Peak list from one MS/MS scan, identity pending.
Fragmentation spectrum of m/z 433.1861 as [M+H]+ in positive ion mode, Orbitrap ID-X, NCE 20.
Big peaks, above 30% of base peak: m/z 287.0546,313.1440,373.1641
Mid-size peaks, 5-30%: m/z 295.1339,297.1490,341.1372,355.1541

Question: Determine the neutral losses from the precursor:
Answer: C2H4O2 (acetic acid) to 373.1641
Question: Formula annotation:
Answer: C23H28O8
Question: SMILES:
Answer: COC(=O)C1CC(OC(C)=O)C(=O)C2C1(C)CCC1C(=O)OC(c3ccoc3)CC12C
Question: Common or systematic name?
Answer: Salvinorin A
